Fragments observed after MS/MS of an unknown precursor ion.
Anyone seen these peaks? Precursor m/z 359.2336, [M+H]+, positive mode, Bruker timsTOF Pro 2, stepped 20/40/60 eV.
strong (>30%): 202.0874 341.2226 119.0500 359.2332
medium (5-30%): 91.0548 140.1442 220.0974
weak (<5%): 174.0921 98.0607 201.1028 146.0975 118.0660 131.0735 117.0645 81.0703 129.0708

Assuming [M+H]+, what neutral mass results? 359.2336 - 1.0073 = 358.2263 Da.
Candidates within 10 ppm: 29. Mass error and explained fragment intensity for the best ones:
C14H30N8OS 0.0 ppm, 97%
C21H30N2O3 +1.9 ppm, 100%
C17H26N8O +9.4 ppm, 98%
Fragment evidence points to C21H30N2O3; deviation +1.9 ppm, 8 rings plus double bonds.
Peak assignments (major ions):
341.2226 C21H29N2O2+, loss of water (H2O)
202.0874 C12H12NO2+, loss of C9H19NO
174.0921 C11H12NO+, loss of C10H19NO2
140.1442 C9H18N+, loss of C12H13NO3
119.0500 C8H7O+, loss of C13H24N2O2
98.0607 C5H8NO+, loss of C16H23NO2
91.0548 C7H7+, loss of C14H24N2O3; benzyl/tropylium
Parts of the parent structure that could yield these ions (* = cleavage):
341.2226 *CCC1(CNC(=O)c2cccc(CN3CCCC3=O)c2)CCCCC1
202.0874 *C(=O)c1cccc(CN2CCCC2=O)c1
174.0921 *c1cccc(CN2CCCC2=O)c1
140.1442 *CCC1(CN*)CCCCC1
Structure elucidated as O=C(NCC1(CCO)CCCCC1)c1cccc(CN2CCCC2=O)c1; its formula is C21H30N2O3.
